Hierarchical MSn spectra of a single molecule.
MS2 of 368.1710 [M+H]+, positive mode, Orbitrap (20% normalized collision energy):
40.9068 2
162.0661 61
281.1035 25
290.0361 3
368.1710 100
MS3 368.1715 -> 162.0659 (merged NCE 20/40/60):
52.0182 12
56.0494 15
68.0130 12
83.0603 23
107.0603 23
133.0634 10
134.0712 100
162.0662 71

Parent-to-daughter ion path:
C19H22N5O3+ -(C11H14N2O2)-> C8H8N3O+
Question: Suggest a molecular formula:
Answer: C19H21N5O3
Question: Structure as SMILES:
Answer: n1c(C2CC2)ncc(C(=O)Nc2cccc(C(=O)N3CCOCC3)c2)c1N
